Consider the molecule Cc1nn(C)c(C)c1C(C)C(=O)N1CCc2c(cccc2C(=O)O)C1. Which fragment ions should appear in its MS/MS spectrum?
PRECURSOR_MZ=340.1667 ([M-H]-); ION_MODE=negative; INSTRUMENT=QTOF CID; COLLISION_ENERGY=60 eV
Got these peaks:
148.064 (100, C8H8N2O-), 133.041 (41), 163.088 (35, C9H11N2O-), 130.066 (21, C9H8N-), 135.092 (20, C8H11N2-), 147.056 (16, C8H7N2O-), 144.045 (15, C9H6NO-), 120.068 (9), 133.065 (8, C9H9O-), 122.061 (8, C7H8NO-), 121.076 (7, C7H9N2-), 116.050 (7, C8H6N-), 134.048 (6), 132.080 (5, C9H10N-), 128.050 (4, C9H6N-), 95.050 (4, C6H7O-), 103.056 (4, C8H7-), 107.037 (3), 120.058 (3)
